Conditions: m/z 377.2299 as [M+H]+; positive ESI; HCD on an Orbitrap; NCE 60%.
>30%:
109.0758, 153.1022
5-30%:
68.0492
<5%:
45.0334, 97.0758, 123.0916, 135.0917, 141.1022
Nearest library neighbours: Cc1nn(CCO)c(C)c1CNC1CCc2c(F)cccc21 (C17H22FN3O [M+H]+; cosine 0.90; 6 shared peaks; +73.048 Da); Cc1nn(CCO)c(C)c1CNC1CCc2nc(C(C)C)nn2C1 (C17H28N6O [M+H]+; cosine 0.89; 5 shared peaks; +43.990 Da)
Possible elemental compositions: C18H28N6O3 (+0.9 ppm), C17H32F4O4 (-2.8 ppm), C23H30F2O2 (+3.3 ppm), C17H32N2O7 (+4.4 ppm); 20 CHNOPSFCl formulas within 5 ppm
Give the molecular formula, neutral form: C18H28N6O3
Functional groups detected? alcohol; secondary amine; pyrrolidine; pyrazole; pyrimidine
Structural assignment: Cc1nn(CCO)c(C)c1CNC1CCN(c2cc(=O)n(C)c(=O)n2C)C1
